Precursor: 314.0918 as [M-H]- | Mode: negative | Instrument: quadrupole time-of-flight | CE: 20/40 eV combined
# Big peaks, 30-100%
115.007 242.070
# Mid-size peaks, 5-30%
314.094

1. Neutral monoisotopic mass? 315.0986
2. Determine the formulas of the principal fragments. 242.070 C10H13ClN3O2-, 115.007 C4H4ClN2-
3. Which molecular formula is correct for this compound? C13H18ClN3O4
4. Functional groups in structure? carboxylic acid, amide, pyrazole, aryl chloride
5. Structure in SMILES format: Cn1cc(Cl)c(C(=O)N(CCC(=O)O)C2CCOCC2)n1
